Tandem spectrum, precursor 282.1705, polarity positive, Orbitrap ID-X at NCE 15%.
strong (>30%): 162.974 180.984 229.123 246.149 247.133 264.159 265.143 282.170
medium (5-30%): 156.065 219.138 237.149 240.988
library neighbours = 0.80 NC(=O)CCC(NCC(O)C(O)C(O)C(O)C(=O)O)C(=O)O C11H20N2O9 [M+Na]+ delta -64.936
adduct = [M+H]+
formula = C15H23NO4
fragments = 265.143 C15H21O4+; 264.159 C15H22NO3+; 247.133 C15H19O3+; 246.149 C15H20NO2+; 229.123 C15H17O2+
class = Fatty Acyls / Fatty acids and conjugates
groups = carboxylic acid, amide, ketone
smiles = CC1CC(=CCC(CC(N)=O)CC(=O)O)C(=O)C(C)C1
name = Secocycloheximide A
